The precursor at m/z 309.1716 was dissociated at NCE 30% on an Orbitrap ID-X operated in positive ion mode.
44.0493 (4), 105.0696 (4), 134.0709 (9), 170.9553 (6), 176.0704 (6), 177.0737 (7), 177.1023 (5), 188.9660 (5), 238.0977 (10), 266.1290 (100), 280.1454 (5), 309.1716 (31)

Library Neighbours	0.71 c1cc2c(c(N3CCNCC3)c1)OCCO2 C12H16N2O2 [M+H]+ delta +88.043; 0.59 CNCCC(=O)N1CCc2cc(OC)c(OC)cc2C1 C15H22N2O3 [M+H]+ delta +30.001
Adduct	[M+H]+
Neutral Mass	308.1637
Formula	C18H20N4O
Groups	tertiary amine, nitrile, benzene ring, pyridine
Smiles	CCOc1ccccc1-c1c(C#N)c(N)nc2c1CN(C)CC2
